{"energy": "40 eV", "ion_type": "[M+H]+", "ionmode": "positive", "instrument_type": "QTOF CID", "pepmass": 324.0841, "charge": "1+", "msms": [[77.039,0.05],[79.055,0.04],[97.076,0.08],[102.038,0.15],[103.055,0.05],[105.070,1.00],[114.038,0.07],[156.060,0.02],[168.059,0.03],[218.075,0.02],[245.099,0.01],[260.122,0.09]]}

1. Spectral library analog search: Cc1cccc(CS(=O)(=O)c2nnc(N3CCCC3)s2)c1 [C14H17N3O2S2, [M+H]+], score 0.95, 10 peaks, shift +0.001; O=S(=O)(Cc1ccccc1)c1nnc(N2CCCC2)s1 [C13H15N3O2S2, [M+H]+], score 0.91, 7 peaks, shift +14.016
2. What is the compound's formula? C14H17N3O2S2
3. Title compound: 2-[(2-methylphenyl)methanesulfonyl]-5-(pyrrolidin-1-yl)-1,3,4-thiadiazole
4. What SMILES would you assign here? Cc1ccccc1CS(=O)(=O)c1nnc(N2CCCC2)s1
